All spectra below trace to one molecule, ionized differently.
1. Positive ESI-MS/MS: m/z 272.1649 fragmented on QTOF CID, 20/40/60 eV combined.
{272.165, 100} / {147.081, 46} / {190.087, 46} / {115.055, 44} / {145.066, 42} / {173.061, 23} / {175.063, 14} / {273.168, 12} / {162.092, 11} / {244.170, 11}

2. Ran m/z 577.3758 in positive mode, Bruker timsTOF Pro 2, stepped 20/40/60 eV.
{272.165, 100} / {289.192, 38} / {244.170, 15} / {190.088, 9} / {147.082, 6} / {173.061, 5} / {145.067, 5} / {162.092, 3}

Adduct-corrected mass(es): 288.1842 from 272.1649 as [M+H-NH3]+, 288.1843 from 577.3758 as [2M+H]+.
Formula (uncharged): C17H24N2O2
Top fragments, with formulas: from the [M+H-NH3]+ precursor, 190.087 C11H12NO2+, 173.061 C11H9O2+, 147.081 C10H11O+, 145.066 C10H9O+, 115.055 C9H7+
What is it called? 1-amino-N-(3,3-dimethylcyclobutyl)-4-methoxy-2,3-dihydro-1H-indene-1-carboxamide
Connectivity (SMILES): COc1cccc2c1CCC2(N)C(=O)NC1CC(C)(C)C1
